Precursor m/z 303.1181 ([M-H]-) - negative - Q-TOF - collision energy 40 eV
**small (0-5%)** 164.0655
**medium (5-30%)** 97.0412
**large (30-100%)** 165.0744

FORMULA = C16H20N2O2S
FRAGMENTS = 165.0744 C10H13S-; 97.0412 C4H5N2O-
GROUPS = amide; thioether; benzene ring
SMILES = Cc1cc(NC(=O)CSc2c(C)c(C)cc(C)c2C)on1
